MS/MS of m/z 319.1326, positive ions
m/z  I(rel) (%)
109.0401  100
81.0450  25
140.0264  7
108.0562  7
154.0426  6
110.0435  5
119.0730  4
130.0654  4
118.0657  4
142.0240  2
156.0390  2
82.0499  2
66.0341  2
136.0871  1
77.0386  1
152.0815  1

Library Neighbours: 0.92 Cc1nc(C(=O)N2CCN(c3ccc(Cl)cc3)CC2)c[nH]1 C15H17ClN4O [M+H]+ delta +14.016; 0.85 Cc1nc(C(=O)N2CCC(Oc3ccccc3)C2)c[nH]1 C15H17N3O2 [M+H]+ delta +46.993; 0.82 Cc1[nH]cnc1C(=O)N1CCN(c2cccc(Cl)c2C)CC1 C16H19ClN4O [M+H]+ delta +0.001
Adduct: [M+H]+
Formula: C16H19ClN4O
Fragments: 140.0264 C7H7ClN+; 109.0401 C5H5N2O+; 81.0450 C4H5N2+
Smiles: Cc1nc(C(=O)N2CCCN(c3ccccc3Cl)CC2)c[nH]1
Name: 1-(2-chlorophenyl)-4-(2-methyl-1H-imidazole-4-carbonyl)-1,4-diazepane
Instrument: Bruker timsTOF Pro 2
Collision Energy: 60 eV
Ccs: 168.7
